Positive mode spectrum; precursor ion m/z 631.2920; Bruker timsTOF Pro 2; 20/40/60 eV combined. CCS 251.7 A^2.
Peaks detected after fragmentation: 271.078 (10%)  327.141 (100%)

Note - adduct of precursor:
[2M+Na]+
Formula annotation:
C13H19F3N4O
Q: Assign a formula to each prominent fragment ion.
327.141 C13H19F3N4NaO+, 271.078 C9H11F3N4NaO+
Propose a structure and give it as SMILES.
C1CCC1N(CC(F)(F)F)C(=O)c1cn(C(C)(C)C)nn1
